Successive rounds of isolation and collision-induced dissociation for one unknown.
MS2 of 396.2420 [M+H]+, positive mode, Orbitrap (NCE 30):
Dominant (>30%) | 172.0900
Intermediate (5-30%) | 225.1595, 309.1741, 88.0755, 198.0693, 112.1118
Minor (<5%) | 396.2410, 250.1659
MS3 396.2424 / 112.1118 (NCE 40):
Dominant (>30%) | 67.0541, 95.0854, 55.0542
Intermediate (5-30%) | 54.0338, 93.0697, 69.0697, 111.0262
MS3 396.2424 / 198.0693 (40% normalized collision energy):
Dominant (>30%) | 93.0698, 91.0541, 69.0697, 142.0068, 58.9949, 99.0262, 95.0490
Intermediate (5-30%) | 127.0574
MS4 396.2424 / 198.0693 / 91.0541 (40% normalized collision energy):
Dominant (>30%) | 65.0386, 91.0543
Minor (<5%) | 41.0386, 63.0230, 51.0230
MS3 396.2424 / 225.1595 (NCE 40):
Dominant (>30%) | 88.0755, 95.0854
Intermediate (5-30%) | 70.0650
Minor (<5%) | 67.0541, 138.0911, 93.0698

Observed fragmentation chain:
C19H34N5O2S+, minus C12H20N4O2S gives C7H14N+
C19H34N5O2S+, minus C11H22N2O gives C8H12N3OS+, minus CH5N3OS gives C7H7+
C19H34N5O2S+, minus C7H13N3S gives C12H21N2O2+
- Molecular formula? C19H33N5O2S
- Structure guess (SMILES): CC(C)(C)c1nnc(CNC(=O)NCC2(N3CCOCC3)CCCCC2)s1
